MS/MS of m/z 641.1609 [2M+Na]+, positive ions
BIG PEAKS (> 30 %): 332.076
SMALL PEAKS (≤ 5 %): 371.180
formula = C15H11N5O3
instrument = Bruker timsTOF Pro 2
collision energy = stepped 20/40/60 eV
ccs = 247.7
